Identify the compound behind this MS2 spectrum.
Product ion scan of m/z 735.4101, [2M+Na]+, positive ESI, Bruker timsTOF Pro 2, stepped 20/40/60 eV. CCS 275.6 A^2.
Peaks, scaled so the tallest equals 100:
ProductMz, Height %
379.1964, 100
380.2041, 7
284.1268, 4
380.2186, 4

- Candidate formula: C21H28N2O3
- Enter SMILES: CCOc1ccc(C(=O)Nc2cc(CN(C)C)ccc2C)cc1OCC
